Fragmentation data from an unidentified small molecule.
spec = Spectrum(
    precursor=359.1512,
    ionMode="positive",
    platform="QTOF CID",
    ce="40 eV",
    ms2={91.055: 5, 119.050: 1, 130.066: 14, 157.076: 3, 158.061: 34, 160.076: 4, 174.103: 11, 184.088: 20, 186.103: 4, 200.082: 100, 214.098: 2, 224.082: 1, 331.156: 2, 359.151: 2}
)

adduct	[M+H]+
formula	C21H18N4O2
smiles	Cc1ccc(-c2cc(C(=O)Nc3cccc(-c4nccn4C)c3)on2)cc1
